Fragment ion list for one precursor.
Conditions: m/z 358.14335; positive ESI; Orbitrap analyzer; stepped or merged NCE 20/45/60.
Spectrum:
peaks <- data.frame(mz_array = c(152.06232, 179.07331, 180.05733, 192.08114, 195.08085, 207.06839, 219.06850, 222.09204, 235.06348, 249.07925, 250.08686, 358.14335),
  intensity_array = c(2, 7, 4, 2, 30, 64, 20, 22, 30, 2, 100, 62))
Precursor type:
[M+H]+
What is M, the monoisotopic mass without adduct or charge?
357.1365
The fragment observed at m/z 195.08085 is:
C14H11O+
Composition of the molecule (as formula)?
C23H19NO3
Tentative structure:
COc1ccc(C(=C2C(=O)Nc3ccccc32)c2ccc(OC)cc2)cc1
